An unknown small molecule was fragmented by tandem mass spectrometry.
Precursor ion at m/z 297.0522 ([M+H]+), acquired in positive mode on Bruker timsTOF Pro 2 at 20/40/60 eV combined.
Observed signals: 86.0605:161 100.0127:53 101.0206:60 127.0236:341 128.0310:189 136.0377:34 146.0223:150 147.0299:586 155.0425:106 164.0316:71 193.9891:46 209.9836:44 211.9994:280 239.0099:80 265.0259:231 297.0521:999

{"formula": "C10H11F3N2O3S", "smiles": "COC1CN(S(=O)(=O)c2ccc(C(F)(F)F)nc2)C1"}
